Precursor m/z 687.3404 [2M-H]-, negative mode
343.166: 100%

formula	C19H24N2O4
instrument	Bruker timsTOF Pro 2
collision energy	20 eV
ccs	259.8
